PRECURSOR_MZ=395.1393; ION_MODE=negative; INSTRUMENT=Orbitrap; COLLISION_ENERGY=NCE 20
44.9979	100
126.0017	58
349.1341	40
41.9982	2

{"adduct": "[M+HCOO]-", "formula": "C16H22N4O3S", "neutral_losses": "CH2O2 (formic acid from the adduct) to 349.1341", "groups": "amide, lactam, tertiary amine, piperidine, thiophene", "smiles": "CN1CCC(N2CCC(NC(=O)c3ccc(C(N)=O)s3)CC2)C1=O"}
